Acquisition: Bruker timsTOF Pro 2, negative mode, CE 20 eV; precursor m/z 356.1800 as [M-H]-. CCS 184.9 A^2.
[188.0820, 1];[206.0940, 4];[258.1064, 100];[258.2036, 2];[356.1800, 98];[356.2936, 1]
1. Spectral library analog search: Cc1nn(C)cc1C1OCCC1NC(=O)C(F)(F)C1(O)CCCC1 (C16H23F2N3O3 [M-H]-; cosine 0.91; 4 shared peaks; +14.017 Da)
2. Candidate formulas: C12H31N5O3S2 (+1.2 ppm), C17H25F2N3O3 (+2.5 ppm), C23H23N3O (+8.9 ppm), C14H27ClF3N5 (-9.6 ppm); 46 CHNOPSFCl formulas within 10 ppm
3. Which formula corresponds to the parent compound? C17H25F2N3O3
4. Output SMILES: Cc1nn(C)cc1C1OCCC1NC(=O)C(F)(F)C1(O)CCCCC1
